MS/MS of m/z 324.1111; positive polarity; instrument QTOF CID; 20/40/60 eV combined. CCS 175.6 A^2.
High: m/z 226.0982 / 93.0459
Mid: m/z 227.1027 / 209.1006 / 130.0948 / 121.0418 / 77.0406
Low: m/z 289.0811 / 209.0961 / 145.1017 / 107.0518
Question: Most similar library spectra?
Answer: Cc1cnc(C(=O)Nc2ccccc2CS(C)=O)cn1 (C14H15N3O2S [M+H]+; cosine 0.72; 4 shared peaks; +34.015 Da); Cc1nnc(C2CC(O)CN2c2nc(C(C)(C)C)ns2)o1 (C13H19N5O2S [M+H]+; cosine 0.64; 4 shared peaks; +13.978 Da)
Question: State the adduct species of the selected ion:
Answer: [M+NH4]+
Question: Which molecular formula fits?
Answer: C13H14N4O3S
Question: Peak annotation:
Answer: 226.0982 C13H12N3O+; 93.0459 C5H5N2+
Question: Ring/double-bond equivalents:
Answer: 9
Question: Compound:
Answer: 5-methyl-N-[4-(sulfamoylmethyl)phenyl]pyrazine-2-carboxamide
Question: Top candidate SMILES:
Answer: Cc1cnc(C(=O)Nc2ccc(CS(N)(=O)=O)cc2)cn1
